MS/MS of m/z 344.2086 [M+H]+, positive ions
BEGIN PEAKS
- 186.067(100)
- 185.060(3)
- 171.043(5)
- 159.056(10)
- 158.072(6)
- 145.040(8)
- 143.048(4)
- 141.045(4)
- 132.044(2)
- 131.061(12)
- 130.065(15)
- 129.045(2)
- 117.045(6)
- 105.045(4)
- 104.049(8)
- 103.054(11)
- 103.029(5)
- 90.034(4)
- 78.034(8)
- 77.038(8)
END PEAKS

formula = C18H25N5O2
rdbe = 9
smiles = n1(C)cc(C(=O)N2CCN(CC(O)CC)CC2)c(-c2cccnc2)n1
instrument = Bruker timsTOF Pro 2
collision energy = 60 eV
ccs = 180.0
